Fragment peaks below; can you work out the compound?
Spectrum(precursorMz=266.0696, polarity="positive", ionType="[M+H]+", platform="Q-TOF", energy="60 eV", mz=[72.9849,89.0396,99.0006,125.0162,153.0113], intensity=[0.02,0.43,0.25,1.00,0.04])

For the [M+H]+ case the neutral comes to 266.0696 - 1.0073 = 265.0623 Da.
Of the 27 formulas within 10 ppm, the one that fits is C12H12ClN3O2 (+2.0 ppm, RDBE 8).
Assigned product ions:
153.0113 C8H6ClO+, loss of C4H7N3O
125.0162 C7H6Cl+, loss of C5H7N3O2; chlorobenzyl
89.0396 C7H5+, loss of C5H8ClN3O2
This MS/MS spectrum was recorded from Cc1nc(CNC(=O)c2ccc(C)c(Cl)c2)no1, which has the formula C12H12ClN3O2.
